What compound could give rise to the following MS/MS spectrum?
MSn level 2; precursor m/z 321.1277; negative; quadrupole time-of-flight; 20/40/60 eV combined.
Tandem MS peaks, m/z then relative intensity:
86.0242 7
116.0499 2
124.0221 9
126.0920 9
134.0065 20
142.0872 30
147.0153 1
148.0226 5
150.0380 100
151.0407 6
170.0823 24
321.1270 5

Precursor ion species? [M-H]-
Formula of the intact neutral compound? C16H22N2O3S
Structure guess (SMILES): CCC(C)N(CC(=O)O)CC(=O)N1CCSc2ccccc21
